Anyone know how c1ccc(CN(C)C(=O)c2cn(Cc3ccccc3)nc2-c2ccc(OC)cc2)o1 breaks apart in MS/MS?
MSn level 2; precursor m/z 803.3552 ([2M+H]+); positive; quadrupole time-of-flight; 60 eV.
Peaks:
- Big peaks [>30%]: 81.033 [C5H5O+] 291.113 [C18H15N2O2+]
- Mid-size peaks [5-30%]: 91.054 [C7H7+] 171.081 201.067 [C11H9N2O2+] 402.181 [C24H24N3O3+]
- Small peaks [<5%]: 345.160
Ion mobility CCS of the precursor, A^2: 278.4
